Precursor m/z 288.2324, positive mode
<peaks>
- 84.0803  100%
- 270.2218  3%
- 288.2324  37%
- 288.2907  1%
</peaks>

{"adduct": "[M+H]+", "candidate_formulas": "C19H29NO (+0.7 ppm), C16H30FNO2 (-3.3 ppm)", "formula": "C19H29NO", "fragments": "84.0803 C5H10N+", "class": "Organic nitrogen compounds > Organonitrogen compounds > Amines", "smiles": "OC(CCN1CCCC1)(c1ccccc1)C1CCCCC1", "name": "PROCYCLIDINE", "instrument": "Orbitrap ID-X", "collision_energy": "NCE 20%"}
